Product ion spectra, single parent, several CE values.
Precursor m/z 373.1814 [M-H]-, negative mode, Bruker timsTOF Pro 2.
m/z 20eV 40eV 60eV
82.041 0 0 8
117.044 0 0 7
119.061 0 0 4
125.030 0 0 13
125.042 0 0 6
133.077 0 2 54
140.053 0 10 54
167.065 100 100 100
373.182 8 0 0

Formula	C18H26N6OS
Smiles	CC1CCc2nc(NC(=O)Nc3ccn(C4CCN(C)CC4)n3)sc2C1
